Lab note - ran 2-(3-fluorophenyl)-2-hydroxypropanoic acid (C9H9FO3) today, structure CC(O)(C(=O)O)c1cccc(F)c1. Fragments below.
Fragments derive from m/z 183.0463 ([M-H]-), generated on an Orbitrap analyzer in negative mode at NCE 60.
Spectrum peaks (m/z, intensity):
# m/z | rel. int. | Annotation
41.0028 | 45 | C2HO-
75.0234 | 51 | C6H3-
93.0339 | 5 | 
95.0297 | 100 | C6H4F-
117.0340 | 6 | C8H5O-
137.0401 | 23 | C8H6FO-
